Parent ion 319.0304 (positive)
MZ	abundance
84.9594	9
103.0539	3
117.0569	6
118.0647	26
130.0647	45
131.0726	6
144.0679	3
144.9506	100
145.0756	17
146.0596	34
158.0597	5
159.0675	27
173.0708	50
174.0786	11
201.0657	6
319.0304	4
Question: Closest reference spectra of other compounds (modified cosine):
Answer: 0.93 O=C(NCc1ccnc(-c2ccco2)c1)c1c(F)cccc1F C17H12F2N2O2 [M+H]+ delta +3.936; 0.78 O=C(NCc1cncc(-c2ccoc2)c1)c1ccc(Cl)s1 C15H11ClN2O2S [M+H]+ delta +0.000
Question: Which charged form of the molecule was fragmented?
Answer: [M+H]+
Question: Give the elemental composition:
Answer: C15H11ClN2O2S
Question: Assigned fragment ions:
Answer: 174.0786 C10H10N2O+, 173.0708 C10H9N2O+, 146.0596 C9H8NO+, 145.0756 C9H9N2+, 144.9506 C5H2ClOS+, 130.0647 C9H8N+, 118.0647 C8H8N+, 117.0569 C8H7N+
Question: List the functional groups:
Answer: amide; pyridine; furan; thiophene; aryl chloride
Question: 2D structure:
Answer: O=C(NCc1ccnc(-c2ccco2)c1)c1ccc(Cl)s1
Question: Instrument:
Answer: Orbitrap ID-X
Question: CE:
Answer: NCE 60
